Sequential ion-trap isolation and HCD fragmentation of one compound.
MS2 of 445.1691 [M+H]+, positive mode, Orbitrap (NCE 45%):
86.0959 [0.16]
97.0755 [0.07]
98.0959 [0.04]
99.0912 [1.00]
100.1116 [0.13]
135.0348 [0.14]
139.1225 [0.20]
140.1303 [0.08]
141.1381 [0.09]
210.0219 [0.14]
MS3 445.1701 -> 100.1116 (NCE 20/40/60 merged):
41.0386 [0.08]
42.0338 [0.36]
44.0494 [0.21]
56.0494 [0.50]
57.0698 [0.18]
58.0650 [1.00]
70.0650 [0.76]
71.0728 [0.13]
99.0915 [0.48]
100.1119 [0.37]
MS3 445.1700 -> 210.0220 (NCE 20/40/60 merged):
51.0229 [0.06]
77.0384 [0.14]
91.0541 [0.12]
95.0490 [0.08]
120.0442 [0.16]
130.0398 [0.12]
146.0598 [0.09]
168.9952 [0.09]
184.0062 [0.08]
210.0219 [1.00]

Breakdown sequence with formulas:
C22H26FN4O3S+ -(C16H12FN3O3S)-> C6H14N+
Neutral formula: C22H25FN4O3S
Compound: 1-BUTYL-4-{2-[3-(4-FLUOROPHENYL)-1,2,4-OXADIAZOL-5-YL]BENZENESULFONYL}PIPERAZINE
Structure, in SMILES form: CCCCN1CCN(S(=O)(=O)c2ccccc2-c2nc(-c3ccc(F)cc3)no2)CC1
